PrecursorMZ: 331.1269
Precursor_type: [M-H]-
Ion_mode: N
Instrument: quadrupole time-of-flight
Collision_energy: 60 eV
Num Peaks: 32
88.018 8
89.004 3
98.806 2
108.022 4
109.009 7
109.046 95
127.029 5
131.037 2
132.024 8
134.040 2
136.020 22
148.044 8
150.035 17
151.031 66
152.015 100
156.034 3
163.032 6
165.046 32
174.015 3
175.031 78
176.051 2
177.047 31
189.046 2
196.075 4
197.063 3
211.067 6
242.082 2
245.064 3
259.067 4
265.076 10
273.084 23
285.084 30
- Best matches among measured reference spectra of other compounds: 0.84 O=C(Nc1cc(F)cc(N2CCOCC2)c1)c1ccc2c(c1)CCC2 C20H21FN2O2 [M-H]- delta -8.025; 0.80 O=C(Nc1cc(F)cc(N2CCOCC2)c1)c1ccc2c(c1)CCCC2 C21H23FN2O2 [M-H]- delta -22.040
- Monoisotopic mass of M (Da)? 332.1336
- Neutral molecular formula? C18H18F2N2O2
- Connectivity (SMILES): Cc1cc(C(=O)Nc2cc(F)cc(N3CCOCC3)c2)ccc1F
